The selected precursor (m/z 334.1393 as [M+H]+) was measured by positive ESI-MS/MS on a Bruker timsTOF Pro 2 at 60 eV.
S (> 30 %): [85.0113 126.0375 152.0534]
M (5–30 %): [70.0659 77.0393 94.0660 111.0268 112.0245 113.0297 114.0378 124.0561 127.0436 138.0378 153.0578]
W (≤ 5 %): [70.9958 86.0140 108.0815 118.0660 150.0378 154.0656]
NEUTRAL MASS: 333.1311
PRECURSOR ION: C17H21FN3OS+
FRAGMENTS: 152.0534 C8H10NS+, 150.0378 C8H8NS+, 126.0375 C6H8NS+, 124.0561 C7H7FN+, 113.0297 C5H7NS+, 111.0268 C6H7S+, 70.0659 C4H8N+
FORMULA: C17H20FN3OS
RDBE: 9
GROUPS: urea, benzene ring, thiazole, aryl fluoride
SMILES: Cc1nc2c(s1)C(N(C)C(=O)Nc1ccc(F)cc1C)CCC2
NAME: 1-(4-fluoro-2-methylphenyl)-3-methyl-3-(2-methyl-4,5,6,7-tetrahydro-1,3-benzothiazol-7-yl)urea
